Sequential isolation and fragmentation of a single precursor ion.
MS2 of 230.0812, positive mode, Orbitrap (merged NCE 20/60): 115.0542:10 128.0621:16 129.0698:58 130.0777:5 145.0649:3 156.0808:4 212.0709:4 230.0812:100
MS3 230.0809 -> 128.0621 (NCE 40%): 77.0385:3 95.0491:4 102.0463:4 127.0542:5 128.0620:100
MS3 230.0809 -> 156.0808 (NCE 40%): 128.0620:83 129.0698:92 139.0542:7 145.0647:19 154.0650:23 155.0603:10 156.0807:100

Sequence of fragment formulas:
C13H12NO3+ -(C2H2O3)-> C11H10N+
1. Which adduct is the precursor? [M+H]+
2. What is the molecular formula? C13H11NO3
3. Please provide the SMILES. O=c1[nH]c(C)c(-c2ccccc2)cc1C(=O)O
